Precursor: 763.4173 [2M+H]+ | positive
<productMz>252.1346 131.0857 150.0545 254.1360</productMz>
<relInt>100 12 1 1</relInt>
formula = C22H27N3O3
smiles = CCCNC(=O)Nc1cccc(OCC(=O)NC2CCCc3ccccc32)c1
instrument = Bruker timsTOF Pro 2
collision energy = 40 eV
ccs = 278.0
